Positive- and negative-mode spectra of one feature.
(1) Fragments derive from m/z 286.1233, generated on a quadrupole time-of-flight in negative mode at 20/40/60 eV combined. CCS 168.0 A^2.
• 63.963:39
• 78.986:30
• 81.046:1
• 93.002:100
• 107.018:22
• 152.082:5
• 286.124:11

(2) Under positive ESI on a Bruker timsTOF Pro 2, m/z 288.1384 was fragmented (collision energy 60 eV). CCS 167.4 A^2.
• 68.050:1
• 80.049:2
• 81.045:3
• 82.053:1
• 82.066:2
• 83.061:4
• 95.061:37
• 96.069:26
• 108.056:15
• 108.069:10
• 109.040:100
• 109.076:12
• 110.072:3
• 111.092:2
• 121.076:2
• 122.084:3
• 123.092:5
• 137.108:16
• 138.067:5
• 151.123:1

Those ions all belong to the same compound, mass 287.1306 from 286.1233 as [M-H]-, 287.1311 from 288.1384 as [M+H]+.
1. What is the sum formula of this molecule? C12H21N3O3S
2. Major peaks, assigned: from the [M-H]- precursor, 152.082 C7H10N3O-; 107.018 C3H7O2S-; 93.002 C2H5O2S-; 78.986 CH3O2S-; 63.963 O2S-
3. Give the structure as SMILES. CCn1nc(C)cc1C(=O)NC(C)CS(=O)(=O)CC
